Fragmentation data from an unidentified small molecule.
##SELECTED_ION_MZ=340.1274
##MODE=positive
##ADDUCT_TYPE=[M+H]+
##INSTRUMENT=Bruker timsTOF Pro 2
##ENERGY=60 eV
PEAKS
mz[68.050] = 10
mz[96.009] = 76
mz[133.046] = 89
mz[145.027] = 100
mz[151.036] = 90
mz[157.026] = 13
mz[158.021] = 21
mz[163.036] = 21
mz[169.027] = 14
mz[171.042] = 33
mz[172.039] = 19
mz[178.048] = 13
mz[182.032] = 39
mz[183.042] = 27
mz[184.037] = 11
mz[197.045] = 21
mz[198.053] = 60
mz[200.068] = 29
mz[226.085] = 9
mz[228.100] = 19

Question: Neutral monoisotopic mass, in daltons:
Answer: 339.1195
Question: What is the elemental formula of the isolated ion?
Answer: C16H17F3N3O2+
Question: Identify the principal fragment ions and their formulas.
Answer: 200.068 C10H9F3N+, 198.053 C10H7F3N+, 197.045 C10H6F3N+, 183.042 C10H6F3+, 171.042 C9H6F3+, 158.021 C7H3F3N+, 145.027 C7H4F3+, 96.009 C4H2NO2+
Question: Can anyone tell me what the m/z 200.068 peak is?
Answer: C10H9F3N+
Question: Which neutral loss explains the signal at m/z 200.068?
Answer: C6H8N2O2
Question: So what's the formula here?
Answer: C16H16F3N3O2
Question: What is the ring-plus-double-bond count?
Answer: 9
Question: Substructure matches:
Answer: amide; tertiary amine; benzene ring; pyrrolidine; aryl fluoride
Question: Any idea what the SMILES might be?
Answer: CCN1CCC(NC(=O)c2ccon2)C1c1cc(F)c(F)c(F)c1
Question: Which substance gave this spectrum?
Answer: N-[1-ethyl-2-(3,4,5-trifluorophenyl)pyrrolidin-3-yl]-1,2-oxazole-3-carboxamide
